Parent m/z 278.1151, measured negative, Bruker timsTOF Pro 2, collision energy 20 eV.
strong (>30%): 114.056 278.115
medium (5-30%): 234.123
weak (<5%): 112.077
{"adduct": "[M-H]-", "candidate_formulas": "C13H17N3O4 (+1.7 ppm), C11H22NO5P (-4.2 ppm), C11H22FN3S2 (-5.5 ppm), C13H20ClF2NO (+8.0 ppm), C13H17F4NO (-8.1 ppm); 17 CHNOPSFCl formulas within 10 ppm", "formula": "C13H17N3O4", "rdbe": "7", "groups": "carboxylic acid, amide, pyrrolidine", "smiles": "O=C(O)C1CCCN1C(=O)CCc1nc(C2CC2)no1"}
